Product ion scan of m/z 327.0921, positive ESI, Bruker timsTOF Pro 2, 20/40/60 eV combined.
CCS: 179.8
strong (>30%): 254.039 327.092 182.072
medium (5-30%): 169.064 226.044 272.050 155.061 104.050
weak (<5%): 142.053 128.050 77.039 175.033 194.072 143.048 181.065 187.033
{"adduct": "[M+H]+", "neutral_mass": "326.0837", "precursor_ion": "C16H15N4O2S+", "diagnostic_ions": "77.039 = phenyl", "formula": "C16H14N4O2S", "rdbe": "12", "groups": "amide; alcohol; benzene ring; pyrazole; thiazole", "name": "1-[2-(1-phenyl-1H-pyrazol-4-yl)-1,3-thiazole-4-carbonyl]azetidin-3-ol", "smiles": "s1cc(C(=O)N2CC(O)C2)nc1-c1cnn(-c2ccccc2)c1"}
